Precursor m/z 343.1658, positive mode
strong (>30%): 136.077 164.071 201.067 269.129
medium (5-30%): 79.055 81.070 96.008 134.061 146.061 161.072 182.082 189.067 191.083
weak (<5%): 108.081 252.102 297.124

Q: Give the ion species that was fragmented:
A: [M+H]+
Q: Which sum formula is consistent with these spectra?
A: C19H22N2O4
Q: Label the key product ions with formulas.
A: 269.129 C16H17N2O2+; 201.067 C11H9N2O2+; 164.071 C9H10NO2+
Q: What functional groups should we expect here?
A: ester, amide, benzene ring
Q: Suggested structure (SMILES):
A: CCOC(=O)c1ccccc1N(C)C(=O)c1coc(C2CCCC2)n1
Q: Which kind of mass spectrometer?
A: Bruker timsTOF Pro 2
Q: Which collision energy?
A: 40 eV
Q: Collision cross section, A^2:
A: 179.9
